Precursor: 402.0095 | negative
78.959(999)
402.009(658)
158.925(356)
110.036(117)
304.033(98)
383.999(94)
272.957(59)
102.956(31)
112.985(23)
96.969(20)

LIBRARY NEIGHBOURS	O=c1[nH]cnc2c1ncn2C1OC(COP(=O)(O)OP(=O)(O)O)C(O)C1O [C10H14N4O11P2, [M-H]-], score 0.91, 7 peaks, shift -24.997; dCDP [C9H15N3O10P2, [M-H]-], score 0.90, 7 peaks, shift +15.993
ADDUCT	[M-H]-
NEUTRAL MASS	403.0182
FORMULA	C9H15N3O11P2
FRAGMENTS	383.999 C9H12N3O10P2-, 304.033 C9H11N3O7P-, 158.925 HO6P2-, 110.036 C4H4N3O-, 78.959 O3P-
NEUTRAL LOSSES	H2O (water) to 383.999, H3O4P (phosphoric acid) to 304.033
NP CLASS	Carbohydrates / Nucleosides
SMILES	Nc1ccn(C2OC(COP(=O)(O)OP(=O)(O)O)C(O)C2O)c(=O)n1
NAME	Cytidine 5'-diphosphate
MAIN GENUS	Homo
INSTRUMENT	Orbitrap ID-X
COLLISION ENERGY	merged NCE 20/30/60
